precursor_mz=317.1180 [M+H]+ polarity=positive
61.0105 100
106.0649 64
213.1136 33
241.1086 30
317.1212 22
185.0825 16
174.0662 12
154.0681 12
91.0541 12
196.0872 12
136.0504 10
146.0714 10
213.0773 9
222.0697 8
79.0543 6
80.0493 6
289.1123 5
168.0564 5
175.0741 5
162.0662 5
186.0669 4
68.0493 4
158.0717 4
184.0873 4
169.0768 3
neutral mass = 316.1106
formula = C14H16N6OS
smiles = CSCCC(C(=O)Nc1ccn2nnnc2c1)n1cccc1
instrument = Orbitrap ID-X
collision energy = NCE 20/30/60 merged
